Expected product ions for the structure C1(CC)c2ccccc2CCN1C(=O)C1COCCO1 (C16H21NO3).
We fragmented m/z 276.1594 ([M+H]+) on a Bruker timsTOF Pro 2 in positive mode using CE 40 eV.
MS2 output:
#1 145.102 [100] C11H13+
#2 117.070 [90] C9H9+
#3 87.044 [43] C4H7O2+
#4 91.054 [33] C7H7+
#5 105.070 [31] C8H9+
#6 130.078 [25] C10H10+
#7 143.086 [15] C11H11+
#8 115.055 [11] C9H7+
#9 162.128 [9] C11H16N+
#10 129.070 [8] C10H9+
#11 103.055 [6] C8H7+
#12 116.062 [6] C9H8+
Ion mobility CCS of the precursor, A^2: 161.4
